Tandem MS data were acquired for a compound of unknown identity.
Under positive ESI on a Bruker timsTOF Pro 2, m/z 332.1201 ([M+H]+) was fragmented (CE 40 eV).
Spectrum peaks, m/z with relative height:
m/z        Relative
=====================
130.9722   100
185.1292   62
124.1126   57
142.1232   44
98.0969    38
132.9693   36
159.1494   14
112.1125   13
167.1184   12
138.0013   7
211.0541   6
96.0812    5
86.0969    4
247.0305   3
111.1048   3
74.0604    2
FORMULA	C14H22ClN3O2S
NAME	3-[(5-chlorothiophen-2-yl)methyl]-1-[2-hydroxy-3-(piperidin-1-yl)propyl]urea
SMILES	O=C(NCc1ccc(Cl)s1)NCC(O)CN1CCCCC1
